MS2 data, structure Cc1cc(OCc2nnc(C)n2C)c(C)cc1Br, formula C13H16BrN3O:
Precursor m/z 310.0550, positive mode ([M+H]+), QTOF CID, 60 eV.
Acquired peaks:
91.0539	3	C7H7+
96.0557	11	C4H6N3+
110.0713	9	C5H8N3+
111.0794	100
